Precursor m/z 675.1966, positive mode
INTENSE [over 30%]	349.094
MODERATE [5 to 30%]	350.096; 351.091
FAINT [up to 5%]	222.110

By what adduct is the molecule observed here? [2M+Na]+
What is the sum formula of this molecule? C15H19ClN2O4
Substructure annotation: carboxylic acid, amide, piperidine, aryl chloride
Structural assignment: O=C(O)C1CCC(C2CCN(C(=O)c3cc(Cl)c[nH]3)CC2)O1
MS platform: Bruker timsTOF Pro 2
Collision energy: 40 eV
Collision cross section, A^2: 227.7
